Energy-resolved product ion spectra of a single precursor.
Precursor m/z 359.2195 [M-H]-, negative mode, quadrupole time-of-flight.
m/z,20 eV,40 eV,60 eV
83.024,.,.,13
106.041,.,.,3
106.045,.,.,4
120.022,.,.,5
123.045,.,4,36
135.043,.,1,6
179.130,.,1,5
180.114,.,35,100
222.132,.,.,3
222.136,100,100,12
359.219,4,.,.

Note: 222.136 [C10H16N5O-] is the top peak at low CE, replaced by 180.114 [C9H14N3O-] once the energy is high.
Main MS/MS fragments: 222.136 C10H16N5O-; 180.114 C9H14N3O-; 83.024 C3H3N2O-
What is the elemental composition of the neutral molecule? C18H28N6O2
Proposed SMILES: CN(Cc1cc(=O)[nH]c(N)n1)C1CCN(C(=O)NC(C2CC2)C2CC2)C1
